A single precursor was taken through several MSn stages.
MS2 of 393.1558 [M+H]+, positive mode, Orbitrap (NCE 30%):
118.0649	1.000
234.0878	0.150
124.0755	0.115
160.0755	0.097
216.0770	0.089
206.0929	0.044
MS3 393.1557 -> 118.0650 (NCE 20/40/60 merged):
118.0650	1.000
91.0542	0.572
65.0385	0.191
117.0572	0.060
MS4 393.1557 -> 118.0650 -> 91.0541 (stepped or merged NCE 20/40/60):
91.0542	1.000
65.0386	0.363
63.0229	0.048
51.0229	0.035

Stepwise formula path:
C21H21N4O4+ -(C13H13N3O4)-> C8H8N+ -(CHN)-> C7H7+
Question: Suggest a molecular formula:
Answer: C21H20N4O4
Question: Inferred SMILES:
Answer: COc1ccccc1NC(=O)Cc1noc(C2Cc3ccccc3N2C(C)=O)n1
